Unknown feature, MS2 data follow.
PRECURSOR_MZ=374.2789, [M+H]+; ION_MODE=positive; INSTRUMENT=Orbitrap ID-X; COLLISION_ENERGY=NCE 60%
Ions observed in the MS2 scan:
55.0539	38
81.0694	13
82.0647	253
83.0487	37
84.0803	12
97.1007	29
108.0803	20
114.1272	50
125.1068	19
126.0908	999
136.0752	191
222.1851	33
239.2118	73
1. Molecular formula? C22H35N3O2
2. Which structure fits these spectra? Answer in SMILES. Cc1[nH]c(C(=O)N2CCC(CC(=O)NC3CCCCCC3)CC2)c(C)c1C
